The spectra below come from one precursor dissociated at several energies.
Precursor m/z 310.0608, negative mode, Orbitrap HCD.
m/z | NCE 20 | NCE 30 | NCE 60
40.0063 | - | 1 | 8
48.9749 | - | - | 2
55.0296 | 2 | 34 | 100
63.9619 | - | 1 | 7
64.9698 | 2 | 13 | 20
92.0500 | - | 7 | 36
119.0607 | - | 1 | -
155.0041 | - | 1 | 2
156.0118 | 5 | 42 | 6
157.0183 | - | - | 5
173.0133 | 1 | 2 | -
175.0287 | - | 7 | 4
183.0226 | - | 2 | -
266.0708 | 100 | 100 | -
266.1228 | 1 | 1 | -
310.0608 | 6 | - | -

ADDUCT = [M-H]-
FRAGMENTS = 266.0708 C10H12N5O2S-; 156.0118 C6H6NO2S-; 92.0500 C6H6N-; 64.9698 HO2S-
FORMULA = C11H13N5O4S
SMILES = Cc1ncc(S(=O)(=O)NCc2nncn2C)cc1C(=O)O
